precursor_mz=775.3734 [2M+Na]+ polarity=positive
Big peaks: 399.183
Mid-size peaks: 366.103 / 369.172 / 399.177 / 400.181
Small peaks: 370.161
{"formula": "C19H25FN4O3", "precursor_ion": "C38H50F2N8NaO6+", "rdbe": "9", "instrument": "Bruker timsTOF Pro 2", "collision_energy": "40 eV", "ccs": "261.1"}
